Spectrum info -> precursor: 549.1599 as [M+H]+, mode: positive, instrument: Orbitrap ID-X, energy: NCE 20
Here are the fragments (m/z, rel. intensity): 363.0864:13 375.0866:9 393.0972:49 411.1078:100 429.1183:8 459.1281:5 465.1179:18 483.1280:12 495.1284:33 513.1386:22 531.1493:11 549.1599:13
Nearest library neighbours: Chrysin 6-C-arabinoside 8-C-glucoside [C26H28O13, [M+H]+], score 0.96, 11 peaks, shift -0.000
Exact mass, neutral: 548.1530
Which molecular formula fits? C26H28O13
Major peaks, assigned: 531.1493 C26H27O12+; 513.1386 C26H25O11+; 495.1284 C26H23O10+; 483.1280 C25H23O10+; 465.1179 C25H21O9+; 411.1078 C22H19O8+; 393.0972 C22H17O7+; 363.0864 C21H15O6+
So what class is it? Flavonoids / Flavonoid glycosides
Biosynthetic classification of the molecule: Shikimates and Phenylpropanoids; Flavonoids
Which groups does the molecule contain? phenol, alcohol, benzene ring
Annotated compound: Chrysin 6-C-glucoside 8-C-arabinoside
Assigned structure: O=c1cc(-c2ccccc2)oc2c(C3OCC(O)C(O)C3O)c(O)c(C3OC(CO)C(O)C(O)C3O)c(O)c12
Reported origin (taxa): Scutellaria baicalensis
